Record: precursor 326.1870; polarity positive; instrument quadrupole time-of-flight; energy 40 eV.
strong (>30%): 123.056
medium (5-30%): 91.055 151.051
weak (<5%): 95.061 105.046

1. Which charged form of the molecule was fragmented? [M+H]+
2. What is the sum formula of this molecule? C19H23N3O2
3. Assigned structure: Cc1ccc(=O)n(CC(=O)NCC2(Cc3ccccc3)CCC2)n1
